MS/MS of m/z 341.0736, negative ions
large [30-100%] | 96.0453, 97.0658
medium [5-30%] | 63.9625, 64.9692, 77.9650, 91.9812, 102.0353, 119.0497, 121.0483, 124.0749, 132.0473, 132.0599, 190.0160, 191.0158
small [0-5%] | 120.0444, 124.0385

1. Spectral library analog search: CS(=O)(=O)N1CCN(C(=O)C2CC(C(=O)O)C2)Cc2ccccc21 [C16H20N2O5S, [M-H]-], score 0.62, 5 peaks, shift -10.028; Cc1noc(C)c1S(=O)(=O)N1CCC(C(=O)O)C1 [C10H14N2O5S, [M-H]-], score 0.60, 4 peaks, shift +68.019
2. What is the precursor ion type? [M-H]-
3. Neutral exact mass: 342.0805
4. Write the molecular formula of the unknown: C15H19ClN2O3S
5. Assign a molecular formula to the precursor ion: C15H18ClN2O3S-
6. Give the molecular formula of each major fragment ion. 191.0158 C10H7O2S-, 124.0749 C7H10NO-, 97.0658 C6H9O-, 96.0453 C5H6NO-, 91.9812 CH2NO2S-, 77.9650 NO2S-, 64.9692 HO2S-, 63.9625 O2S-
7. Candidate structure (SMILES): Cc1cccc(Cl)c1S(=O)(=O)N1CC(NC(=O)C2CCC2)C1
8. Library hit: N-[1-(2-chloro-6-methylbenzenesulfonyl)azetidin-3-yl]cyclobutanecarboxamide
9. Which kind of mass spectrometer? Bruker timsTOF Pro 2
10. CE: 60 eV
11. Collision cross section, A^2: 180.3
